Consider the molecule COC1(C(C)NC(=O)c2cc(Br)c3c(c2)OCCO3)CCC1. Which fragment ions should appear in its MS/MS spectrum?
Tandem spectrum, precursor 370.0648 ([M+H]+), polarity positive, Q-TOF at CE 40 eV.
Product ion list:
156.9290=20 [C5H2BrO+]|184.9239=56 [C6H2BrO2+]|212.9552=81 [C8H6BrO2+]|240.9501=1000 [C9H6BrO3+]
CCS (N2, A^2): 180.7
